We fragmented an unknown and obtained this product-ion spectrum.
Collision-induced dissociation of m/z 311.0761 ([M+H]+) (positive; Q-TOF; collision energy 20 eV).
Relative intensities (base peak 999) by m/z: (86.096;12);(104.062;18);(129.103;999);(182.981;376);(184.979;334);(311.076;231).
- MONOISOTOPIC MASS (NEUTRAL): 310.0681
- Report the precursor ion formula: C14H20BrN2O+
- Peak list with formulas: 182.981 C8H8Br+; 129.103 C6H13N2O+
- What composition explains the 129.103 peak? C6H13N2O+
- Neutral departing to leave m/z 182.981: C6H12N2O
- MolecularFormula: C14H19BrN2O
- Double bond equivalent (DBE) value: 6
- Which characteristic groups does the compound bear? urea, benzene ring, aryl bromide
- Identify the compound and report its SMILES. CC(NC(=O)NC1CCCC1)c1ccc(Br)cc1
